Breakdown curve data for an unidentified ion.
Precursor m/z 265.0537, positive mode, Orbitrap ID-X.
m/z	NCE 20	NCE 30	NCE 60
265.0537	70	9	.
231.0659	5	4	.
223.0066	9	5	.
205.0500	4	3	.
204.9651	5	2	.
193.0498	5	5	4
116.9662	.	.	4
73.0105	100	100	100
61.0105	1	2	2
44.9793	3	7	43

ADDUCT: [M+H]+
FRAGMENTS: 73.0105 C3H5S+, 44.9793 CHS+
FORMULA: C13H12O4S
SMILES: Cc1cc(=O)c2c(O)cc(OCC3CS3)cc2o1
NAME: HSP27 inhibitor J2
